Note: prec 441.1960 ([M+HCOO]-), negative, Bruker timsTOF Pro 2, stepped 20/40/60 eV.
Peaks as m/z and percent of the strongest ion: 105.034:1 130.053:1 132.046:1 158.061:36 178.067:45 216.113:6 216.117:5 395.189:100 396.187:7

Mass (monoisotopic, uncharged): 396.1962
Which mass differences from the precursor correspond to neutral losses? CH2O2 (formic acid from the adduct) to 395.189
Provide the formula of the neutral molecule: C22H25FN4O2
How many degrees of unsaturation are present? 12
Functional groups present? amide, lactam, aniline nitrogen, benzene ring, pyridine, piperidine, aryl fluoride
Propose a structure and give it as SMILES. C1CCCCN1c1cc(CNC(=O)c2cc(N3CCCC3=O)ccc2F)ccn1
